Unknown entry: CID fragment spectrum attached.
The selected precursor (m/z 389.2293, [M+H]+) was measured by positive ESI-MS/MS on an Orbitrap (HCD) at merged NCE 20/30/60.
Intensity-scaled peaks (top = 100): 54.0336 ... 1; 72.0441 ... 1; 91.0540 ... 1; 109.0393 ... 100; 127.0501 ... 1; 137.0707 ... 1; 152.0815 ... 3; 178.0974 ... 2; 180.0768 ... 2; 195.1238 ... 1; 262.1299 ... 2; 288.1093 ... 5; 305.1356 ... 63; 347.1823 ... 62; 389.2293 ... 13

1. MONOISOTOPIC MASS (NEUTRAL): 388.2223
2. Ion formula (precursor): C19H29N6O3+
3. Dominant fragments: 347.1823 C16H23N6O3+, 305.1356 C13H17N6O3+, 288.1093 C13H14N5O3+, 152.0815 C7H10N3O+, 109.0393 C5H5N2O+
4. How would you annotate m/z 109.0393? C5H5N2O+
5. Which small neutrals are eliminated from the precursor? C3H6 (propene) to 347.1823
6. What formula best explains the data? C19H28N6O3
7. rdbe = 9
8. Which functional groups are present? amide; aniline nitrogen; piperazine; pyrazole; pyrimidine
9. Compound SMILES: CC(C)n1c(N2CCN(C(=O)c3ccnn3C)CC2)cc(=O)n(C(C)C)c1=O
